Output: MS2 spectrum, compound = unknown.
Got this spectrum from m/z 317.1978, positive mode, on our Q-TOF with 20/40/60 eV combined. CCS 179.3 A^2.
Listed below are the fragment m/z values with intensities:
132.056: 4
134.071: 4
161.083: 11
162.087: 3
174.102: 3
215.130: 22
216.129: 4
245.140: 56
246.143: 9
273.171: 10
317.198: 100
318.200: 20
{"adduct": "[M+H]+", "formula": "C17H24N4O2", "smiles": "CCOC1CC(O)C12CCN(c1nc(C)nc3[nH]ccc13)CC2"}
